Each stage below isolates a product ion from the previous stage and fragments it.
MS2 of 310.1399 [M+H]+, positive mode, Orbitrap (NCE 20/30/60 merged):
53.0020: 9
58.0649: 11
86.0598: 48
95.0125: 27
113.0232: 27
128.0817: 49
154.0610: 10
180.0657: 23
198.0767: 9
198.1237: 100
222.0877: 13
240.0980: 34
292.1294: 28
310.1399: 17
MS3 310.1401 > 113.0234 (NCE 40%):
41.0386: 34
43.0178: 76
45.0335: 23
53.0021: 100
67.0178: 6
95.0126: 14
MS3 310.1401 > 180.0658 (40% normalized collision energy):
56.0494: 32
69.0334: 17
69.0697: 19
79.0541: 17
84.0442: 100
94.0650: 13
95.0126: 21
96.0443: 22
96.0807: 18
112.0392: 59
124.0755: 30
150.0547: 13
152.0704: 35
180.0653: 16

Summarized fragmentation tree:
C14H20N3O5+ -(C9H15N3O2)-> C5H5O3+
C14H20N3O5+ -(C5H10N2O2)-> C9H10NO3+
Q: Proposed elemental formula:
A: C14H19N3O5
Q: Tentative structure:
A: CC(C)c1nc(C2CN(C(=O)C3(C(=O)O)CC3)CCO2)no1
